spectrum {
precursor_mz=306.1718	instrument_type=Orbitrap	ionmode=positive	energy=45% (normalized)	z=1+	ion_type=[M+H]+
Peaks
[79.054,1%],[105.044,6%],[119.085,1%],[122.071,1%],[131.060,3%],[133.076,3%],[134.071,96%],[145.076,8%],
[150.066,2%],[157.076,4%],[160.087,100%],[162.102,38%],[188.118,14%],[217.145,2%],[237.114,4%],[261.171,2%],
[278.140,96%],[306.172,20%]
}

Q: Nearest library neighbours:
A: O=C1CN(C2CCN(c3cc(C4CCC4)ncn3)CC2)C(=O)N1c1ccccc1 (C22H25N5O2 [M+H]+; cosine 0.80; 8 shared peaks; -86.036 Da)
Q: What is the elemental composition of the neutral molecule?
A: C18H19N5
Q: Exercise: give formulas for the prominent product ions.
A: 278.140 C16H16N5+; 188.118 C11H14N3+; 162.102 C9H12N3+; 160.087 C9H10N3+; 157.076 C10H9N2+; 145.076 C9H9N2+; 134.071 C7H8N3+; 105.044 C6H5N2+
Q: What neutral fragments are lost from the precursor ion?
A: C2H4 (ethylene) to 278.140
Q: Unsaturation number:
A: 12
Q: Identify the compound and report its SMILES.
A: c1(N2CC(n3cnc4ccccc43)C2)cc(C2CCC2)ncn1
